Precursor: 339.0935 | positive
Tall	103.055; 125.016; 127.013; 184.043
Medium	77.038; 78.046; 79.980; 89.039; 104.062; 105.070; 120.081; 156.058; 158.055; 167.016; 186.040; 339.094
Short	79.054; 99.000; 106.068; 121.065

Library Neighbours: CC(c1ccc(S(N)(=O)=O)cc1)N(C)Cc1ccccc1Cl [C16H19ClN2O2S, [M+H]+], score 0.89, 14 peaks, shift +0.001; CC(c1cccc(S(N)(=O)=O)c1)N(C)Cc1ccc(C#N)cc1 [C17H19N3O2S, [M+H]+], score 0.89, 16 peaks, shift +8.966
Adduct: [M+H]+
Formula: C16H19ClN2O2S
Fragments: 184.043 C8H10NO2S+, 156.058 C8H11ClN+, 125.016 C7H6Cl+, 105.070 C8H9+, 104.062 C8H8+, 103.055 C8H7+, 79.980 H2NO2S+, 77.038 C6H5+
Diagnostic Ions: 125.016 = chlorobenzyl, 77.038 = phenyl
Rdbe: 8
Smiles: CC(c1cccc(S(N)(=O)=O)c1)N(C)Cc1ccc(Cl)cc1
Instrument: Bruker timsTOF Pro 2
Collision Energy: stepped 20/40/60 eV
Ccs: 181.2
